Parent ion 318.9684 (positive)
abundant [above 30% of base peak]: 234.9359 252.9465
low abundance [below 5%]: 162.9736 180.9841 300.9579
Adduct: [M+H]+
Formula: C8H7IN4O2
Fragments: 234.9359 C5H4IN2O+
Name: 4-iodo-N-(3-isoxazolyl)-1-methyl-1H-pyrazole-3-carboxamide
Smiles: Cn1cc(I)c(C(=O)Nc2ccon2)n1
Instrument: Orbitrap ID-X
Collision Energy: NCE 30%
